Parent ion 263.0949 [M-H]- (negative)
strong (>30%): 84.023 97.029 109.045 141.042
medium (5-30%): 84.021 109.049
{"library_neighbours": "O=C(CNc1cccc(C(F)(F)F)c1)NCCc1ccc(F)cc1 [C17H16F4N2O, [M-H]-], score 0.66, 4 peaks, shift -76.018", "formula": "C12H13FN4O2", "fragments": "141.042 C4H5N4O2-, 109.045 C7H6F-, 84.021 C2H2N3O-", "rdbe": "8", "smiles": "CN(CCc1ccccc1F)C(=O)c1nc(=O)[nH][nH]1", "instrument": "Bruker timsTOF Pro 2", "collision_energy": "40 eV", "ccs": "159.7"}
